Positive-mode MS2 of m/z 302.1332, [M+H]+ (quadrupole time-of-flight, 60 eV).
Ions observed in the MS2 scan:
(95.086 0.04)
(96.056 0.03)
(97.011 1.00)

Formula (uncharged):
C16H19N3OS
Any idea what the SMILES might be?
C(c1ccsc1)n1nccc1NC(=O)C1CC2CCC1C2
Exam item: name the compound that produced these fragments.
N-{1-[(thiophen-3-yl)methyl]-1H-pyrazol-5-yl}bicyclo[2.2.1]heptane-2-carboxamide
